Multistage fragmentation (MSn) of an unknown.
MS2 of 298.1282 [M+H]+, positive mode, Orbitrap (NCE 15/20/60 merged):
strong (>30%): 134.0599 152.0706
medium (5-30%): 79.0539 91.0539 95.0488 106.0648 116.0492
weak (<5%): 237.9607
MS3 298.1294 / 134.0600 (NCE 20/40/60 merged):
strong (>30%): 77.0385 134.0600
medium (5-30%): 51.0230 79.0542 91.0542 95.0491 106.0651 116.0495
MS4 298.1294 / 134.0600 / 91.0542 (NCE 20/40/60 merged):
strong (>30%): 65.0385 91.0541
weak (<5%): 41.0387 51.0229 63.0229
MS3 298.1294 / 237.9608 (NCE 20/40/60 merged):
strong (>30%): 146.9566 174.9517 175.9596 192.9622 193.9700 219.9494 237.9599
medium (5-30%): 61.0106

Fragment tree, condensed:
C14H20NO6+, minus C6H12O5 gives C8H8NO+, minus CHNO gives C7H7+
Determine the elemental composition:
C14H19NO6
Structure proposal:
CNc1ccccc1C(=O)OC1OC(C)C(O)C(O)C1O
